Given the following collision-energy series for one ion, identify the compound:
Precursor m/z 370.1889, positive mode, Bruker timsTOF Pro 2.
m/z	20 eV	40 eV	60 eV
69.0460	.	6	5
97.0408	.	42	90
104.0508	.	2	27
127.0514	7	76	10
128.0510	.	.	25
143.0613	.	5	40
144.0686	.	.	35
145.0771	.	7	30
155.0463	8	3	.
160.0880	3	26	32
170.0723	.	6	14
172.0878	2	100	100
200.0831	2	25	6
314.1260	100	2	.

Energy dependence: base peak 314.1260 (C15H16N5O3+) at low CE -> 172.0878 (C10H10N3+) at high CE.
What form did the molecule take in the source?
[M+H]+
Exercise: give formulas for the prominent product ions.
314.1260 C15H16N5O3+; 200.0831 C11H10N3O+; 172.0878 C10H10N3+; 170.0723 C10H8N3+; 160.0880 C9H10N3+; 145.0771 C9H9N2+; 144.0686 C9H8N2+; 143.0613 C9H7N2+
Suggest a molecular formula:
C19H23N5O3
Give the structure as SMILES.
o1nc(C)nc1COCC(=O)Nc1cc(-c2ccccc2)nn1C(C)(C)C
